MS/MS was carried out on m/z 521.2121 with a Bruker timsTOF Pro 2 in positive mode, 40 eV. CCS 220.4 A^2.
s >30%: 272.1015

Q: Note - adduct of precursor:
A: [2M+Na]+
Q: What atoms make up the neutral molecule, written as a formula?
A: C12H15N3O3
Q: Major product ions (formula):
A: 272.1015 C12H15N3NaO3+
